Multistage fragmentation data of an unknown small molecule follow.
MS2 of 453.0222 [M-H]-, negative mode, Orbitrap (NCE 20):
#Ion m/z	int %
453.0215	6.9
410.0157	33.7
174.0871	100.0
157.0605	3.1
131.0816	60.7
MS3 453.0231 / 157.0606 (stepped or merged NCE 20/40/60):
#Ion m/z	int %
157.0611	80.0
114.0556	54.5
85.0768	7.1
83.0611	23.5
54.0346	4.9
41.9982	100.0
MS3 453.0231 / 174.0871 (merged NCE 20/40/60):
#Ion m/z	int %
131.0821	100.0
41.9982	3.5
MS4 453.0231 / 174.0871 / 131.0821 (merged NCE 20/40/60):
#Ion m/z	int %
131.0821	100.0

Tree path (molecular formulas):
C17H18BrN4O4S-, minus C11H6BrNOS gives C6H12N3O3-, minus CHNO gives C5H11N2O2-
formula	C17H19BrN4O4S
smiles	NC(=O)NCCCC(NC(=O)Cc1csc(-c2cccc(Br)c2)n1)C(=O)O
